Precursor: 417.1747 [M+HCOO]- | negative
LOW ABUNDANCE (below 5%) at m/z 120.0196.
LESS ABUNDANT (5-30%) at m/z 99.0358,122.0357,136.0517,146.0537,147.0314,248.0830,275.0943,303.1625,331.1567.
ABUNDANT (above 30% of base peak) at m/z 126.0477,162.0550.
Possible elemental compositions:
C20H22F2N4O (+0.9 ppm), C20H27F3OS (+8.1 ppm), C11H26ClFN8O3 (-9.5 ppm); 72 CHNOPSFCl formulas within 10 ppm
Best-fit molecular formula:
C20H22F2N4O
Structure, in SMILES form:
Cn1ncc(NC(=O)NCC(C)(C)c2ccc3ccccc3c2)c1C(F)F
Which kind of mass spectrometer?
Bruker timsTOF Pro 2
Energy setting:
40 eV
CCS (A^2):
201.7
